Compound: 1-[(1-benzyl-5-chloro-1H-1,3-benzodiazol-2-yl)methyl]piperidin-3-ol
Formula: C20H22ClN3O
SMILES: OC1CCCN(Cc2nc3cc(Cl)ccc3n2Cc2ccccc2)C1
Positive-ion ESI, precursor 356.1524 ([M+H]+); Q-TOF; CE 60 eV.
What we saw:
71.050  3 / 84.081  13 / 86.061  4 / 91.055  37 / 96.082  11 / 114.092  100 / 218.084  6 / 219.091  6 / 240.046  3 / 253.053  11 / 255.056  7
